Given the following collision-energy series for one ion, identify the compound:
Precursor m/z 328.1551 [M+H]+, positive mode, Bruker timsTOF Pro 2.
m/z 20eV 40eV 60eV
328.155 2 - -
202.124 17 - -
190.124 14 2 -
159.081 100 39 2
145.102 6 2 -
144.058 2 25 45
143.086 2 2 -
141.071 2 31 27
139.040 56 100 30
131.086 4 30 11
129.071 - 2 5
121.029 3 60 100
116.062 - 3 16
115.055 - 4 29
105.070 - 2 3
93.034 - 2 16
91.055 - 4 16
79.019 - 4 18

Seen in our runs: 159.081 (C11H11O+) tops the low-energy scan, 121.029 (C7H5O2+) tops the high-energy scan.
Question: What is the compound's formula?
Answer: C19H21NO4
Question: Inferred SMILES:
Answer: Cc1ccccc1C1CC1C(=O)N(C)Cc1cc(C(=O)O)c(C)o1
Question: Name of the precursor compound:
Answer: 2-methyl-5-({N-methyl-1-[2-(2-methylphenyl)cyclopropyl]formamido}methyl)furan-3-carboxylic acid
